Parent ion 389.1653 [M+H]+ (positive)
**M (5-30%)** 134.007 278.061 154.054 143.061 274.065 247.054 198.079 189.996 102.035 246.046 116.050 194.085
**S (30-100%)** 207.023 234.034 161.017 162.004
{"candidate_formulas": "C16H25FN4O4S (-0.1 ppm), C19H24N4O3S (+2.9 ppm), C19H27F2O4P (-9.0 ppm); 111 CHNOPSFCl formulas within 10 ppm", "formula": "C19H24N4O3S", "fragments": "278.061 C12H12N3O3S+, 274.065 C13H12N3O2S+, 247.054 C12H11N2O2S+, 246.046 C12H10N2O2S+, 198.079 C12H10N2O+, 189.996 C9H4NO2S+, 161.017 C8H5N2S+, 143.061 C9H7N2+", "groups": "amide, tertiary amine, sulfonamide, benzene ring, pyridine, piperazine", "name": "1-(4-cyclopentylpiperazine-1-carbonyl)isoquinoline-5-sulfonamide", "smiles": "NS(=O)(=O)c1cccc2c(C(=O)N3CCN(C4CCCC4)CC3)nccc12", "instrument": "Bruker timsTOF Pro 2", "collision_energy": "60 eV", "ccs": "193.5"}
